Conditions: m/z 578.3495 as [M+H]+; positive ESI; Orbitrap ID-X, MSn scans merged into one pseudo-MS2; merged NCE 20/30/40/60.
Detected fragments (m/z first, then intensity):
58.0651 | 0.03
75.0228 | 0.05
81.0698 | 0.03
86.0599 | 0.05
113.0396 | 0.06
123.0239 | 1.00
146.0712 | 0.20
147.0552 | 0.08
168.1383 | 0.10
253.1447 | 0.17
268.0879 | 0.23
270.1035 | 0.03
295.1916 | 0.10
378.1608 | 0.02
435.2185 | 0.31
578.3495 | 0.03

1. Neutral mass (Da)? 577.3428
2. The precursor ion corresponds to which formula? C33H45FN5O3+
3. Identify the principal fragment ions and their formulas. 435.2185 C25H28FN4O2+, 268.0879 C15H11FN3O+, 123.0239 C7H4FO+
4. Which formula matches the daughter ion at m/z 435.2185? C25H28FN4O2+
5. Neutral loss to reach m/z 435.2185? C8H17NO
6. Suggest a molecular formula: C33H44FN5O3
7. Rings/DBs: 14
8. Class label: Benzoic acids and derivatives
9. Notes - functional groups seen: amide, alcohol, tertiary amine, benzene ring, piperidine, imidazole, aryl fluoride
10. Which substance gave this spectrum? Belizatinib
11. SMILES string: CC(C)NC(=O)C1CCC(n2c(NC(=O)c3ccc(F)cc3)nc3ccc(CN4CCC(C(C)(C)O)CC4)cc32)CC1
